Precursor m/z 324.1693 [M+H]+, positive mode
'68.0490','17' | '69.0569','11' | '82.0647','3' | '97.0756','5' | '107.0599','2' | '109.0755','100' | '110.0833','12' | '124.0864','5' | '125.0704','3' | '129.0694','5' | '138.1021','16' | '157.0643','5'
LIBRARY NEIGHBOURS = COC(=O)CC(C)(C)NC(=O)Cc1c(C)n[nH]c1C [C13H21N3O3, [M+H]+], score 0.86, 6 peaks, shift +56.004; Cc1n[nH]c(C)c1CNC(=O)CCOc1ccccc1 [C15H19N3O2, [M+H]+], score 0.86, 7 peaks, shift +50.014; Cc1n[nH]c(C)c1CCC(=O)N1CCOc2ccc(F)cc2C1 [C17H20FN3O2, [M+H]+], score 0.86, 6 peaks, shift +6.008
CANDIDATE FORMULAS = C14H22ClN7 (-1.5 ppm), C13H26ClN3O4 (+2.6 ppm), C9H19F2N9O2 (-3.0 ppm), C19H21N3O2 (-4.2 ppm); 16 CHNOPSFCl formulas within 5 ppm
FORMULA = C19H21N3O2
FRAGMENTS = 138.1021 C7H12N3+, 109.0755 C6H9N2+, 68.0490 C4H6N+
SMILES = Cc1nn(C)cc1CN(C)C(=O)COc1ccc2ccccc2c1
INSTRUMENT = Orbitrap ID-X
COLLISION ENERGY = 60% (normalized)
